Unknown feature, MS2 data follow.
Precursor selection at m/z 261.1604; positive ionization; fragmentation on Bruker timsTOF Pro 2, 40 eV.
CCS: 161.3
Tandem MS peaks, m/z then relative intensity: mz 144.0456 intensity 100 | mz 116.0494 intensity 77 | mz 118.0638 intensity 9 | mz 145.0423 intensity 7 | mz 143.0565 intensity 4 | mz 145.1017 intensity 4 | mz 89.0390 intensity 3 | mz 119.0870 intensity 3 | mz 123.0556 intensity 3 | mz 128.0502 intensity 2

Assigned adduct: [M+H]+. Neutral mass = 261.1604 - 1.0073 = 260.1531 Da.
Even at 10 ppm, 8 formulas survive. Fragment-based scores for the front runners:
C8H20N8S -0.2 ppm, 52%
C15H20N2O2 +2.5 ppm, 90%
C10H21ClN6 +5.8 ppm, 50%
C8H17FN8O +8.4 ppm, 55%
Most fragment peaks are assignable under C15H20N2O2, so it is kept (+2.5 ppm, RDBE 7).
Sub-formulas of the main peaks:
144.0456 C9H6NO+, loss of C6H15NO
116.0494 C8H6N+, loss of C7H15NO2
These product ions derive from c1ccc(C(=O)NC(C)(CC)CCO)c2[nH]ccc12, molecular formula C15H20N2O2.
